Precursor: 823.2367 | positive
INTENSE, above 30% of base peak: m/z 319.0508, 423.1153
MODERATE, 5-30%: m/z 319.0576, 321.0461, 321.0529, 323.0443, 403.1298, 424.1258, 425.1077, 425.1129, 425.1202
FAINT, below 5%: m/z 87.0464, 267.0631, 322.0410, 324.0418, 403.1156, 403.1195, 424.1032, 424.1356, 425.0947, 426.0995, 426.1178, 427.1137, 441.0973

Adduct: [2M+Na]+
Formula: C18H25ClN2O4S
Rdbe: 7
Smiles: O=C(COC1CCCCC1)Nc1ccc(Cl)c(S(=O)(=O)N2CCCC2)c1
Instrument: Bruker timsTOF Pro 2
Collision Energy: 60 eV
